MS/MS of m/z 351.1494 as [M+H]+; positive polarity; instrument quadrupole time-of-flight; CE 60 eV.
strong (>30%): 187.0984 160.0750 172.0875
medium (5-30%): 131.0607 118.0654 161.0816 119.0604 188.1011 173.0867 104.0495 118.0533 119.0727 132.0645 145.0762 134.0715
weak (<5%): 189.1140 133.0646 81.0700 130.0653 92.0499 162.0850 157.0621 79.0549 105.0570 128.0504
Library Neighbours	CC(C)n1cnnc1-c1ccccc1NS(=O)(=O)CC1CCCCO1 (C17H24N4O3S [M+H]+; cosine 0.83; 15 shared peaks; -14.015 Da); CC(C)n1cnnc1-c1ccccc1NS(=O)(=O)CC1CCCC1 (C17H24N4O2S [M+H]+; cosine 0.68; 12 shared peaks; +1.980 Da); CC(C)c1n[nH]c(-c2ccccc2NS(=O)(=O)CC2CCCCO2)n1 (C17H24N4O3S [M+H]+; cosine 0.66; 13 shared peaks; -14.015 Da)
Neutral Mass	350.1413
Candidate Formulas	C16H22N4O3S (+2.5 ppm), C15H26O7S (+6.3 ppm), C14H21F3N4OS (+9.4 ppm); 71 CHNOPSFCl formulas within 10 ppm
Formula	C16H22N4O3S
Precursor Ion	C16H23N4O3S+
Fragments	189.1140 C10H13N4+, 187.0984 C10H11N4+, 172.0875 C10H10N3+, 92.0499 C6H6N+, 81.0700 C6H9+
Groups	aniline nitrogen, sulfonamide, benzene ring
Smiles	CCn1cnnc1-c1ccccc1NS(=O)(=O)CC1CCCCO1
Name	N-[2-(4-ethyl-4H-1,2,4-triazol-3-yl)phenyl]-1-(oxan-2-yl)methanesulfonamide
